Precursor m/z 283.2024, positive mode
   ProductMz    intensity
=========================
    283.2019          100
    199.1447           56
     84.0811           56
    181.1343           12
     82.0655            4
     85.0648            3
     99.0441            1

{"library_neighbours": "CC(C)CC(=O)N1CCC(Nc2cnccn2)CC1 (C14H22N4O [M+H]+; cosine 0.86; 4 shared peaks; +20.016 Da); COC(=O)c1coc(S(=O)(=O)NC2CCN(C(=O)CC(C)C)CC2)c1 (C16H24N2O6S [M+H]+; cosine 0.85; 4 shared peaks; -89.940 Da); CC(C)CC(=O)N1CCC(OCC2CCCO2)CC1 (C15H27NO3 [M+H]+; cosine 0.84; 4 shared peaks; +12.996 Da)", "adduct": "[M+H]+", "candidate_formulas": "C12H27FN2O4 (-1.3 ppm), C15H26N2O3 (+2.8 ppm), C13H23FN6 (-6.0 ppm), C15H29ClF2 (+9.0 ppm); 10 CHNOPSFCl formulas within 10 ppm", "formula": "C15H26N2O3", "diagnostic_ions": "84.0811 = tetrahydropyridinium (piperidine type)", "smiles": "CC(C)(C)C(=O)N1CCC(NC(=O)C2CCOC2)CC1", "name": "N-[1-(2,2-dimethylpropanoyl)piperidin-4-yl]oxolane-3-carboxamide", "instrument": "Bruker timsTOF Pro 2", "collision_energy": "stepped 20/40/60 eV", "ccs": "166.7"}
